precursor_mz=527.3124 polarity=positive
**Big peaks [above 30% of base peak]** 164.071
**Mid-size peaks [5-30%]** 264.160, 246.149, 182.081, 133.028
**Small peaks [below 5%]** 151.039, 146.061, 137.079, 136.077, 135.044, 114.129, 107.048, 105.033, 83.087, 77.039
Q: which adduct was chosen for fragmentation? [2M+H]+. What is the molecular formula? C15H21NO3. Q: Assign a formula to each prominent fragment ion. 264.160 C15H22NO3+, 246.149 C15H20NO2+, 182.081 C9H12NO3+, 164.071 C9H10NO2+, 146.061 C9H8NO+, 133.028 C8H5O2+, 83.087 C6H11+. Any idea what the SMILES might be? CN(C(=O)c1ccc(O)c(CO)c1)C1CCCCC1. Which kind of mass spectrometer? Bruker timsTOF Pro 2. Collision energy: 60 eV. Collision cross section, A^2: 230.9.
